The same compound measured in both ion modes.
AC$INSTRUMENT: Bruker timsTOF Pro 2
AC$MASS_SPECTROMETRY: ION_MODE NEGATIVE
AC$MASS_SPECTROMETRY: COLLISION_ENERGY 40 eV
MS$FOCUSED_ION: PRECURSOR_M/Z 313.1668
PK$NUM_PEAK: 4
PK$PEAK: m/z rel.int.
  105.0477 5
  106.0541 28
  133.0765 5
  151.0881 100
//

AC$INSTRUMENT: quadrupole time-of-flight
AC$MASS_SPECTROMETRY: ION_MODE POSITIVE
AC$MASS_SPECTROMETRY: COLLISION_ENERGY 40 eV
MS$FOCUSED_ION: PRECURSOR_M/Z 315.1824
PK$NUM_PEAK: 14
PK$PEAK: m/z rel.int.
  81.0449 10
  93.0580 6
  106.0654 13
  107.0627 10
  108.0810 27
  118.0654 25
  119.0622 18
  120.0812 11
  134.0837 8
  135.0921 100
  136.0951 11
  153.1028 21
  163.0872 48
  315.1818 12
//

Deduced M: 314.1741 from 313.1668 as [M-H]-; 314.1751 from 315.1824 as [M+H]+.
1. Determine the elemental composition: C17H22N4O2
2. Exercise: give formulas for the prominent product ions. from the [M-H]- precursor, 151.0881 C8H11N2O-; 133.0765 C8H9N2-; 106.0541 C6H6N2-; 105.0477 C6H5N2-
3. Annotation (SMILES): [nH]1cc(C2OCCCC2C(=O)NCc2ccncc2CC)cn1
4. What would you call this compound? (2R,3R)-N-[(3-ethylpyridin-4-yl)methyl]-2-(1H-pyrazol-4-yl)oxane-3-carboxamide
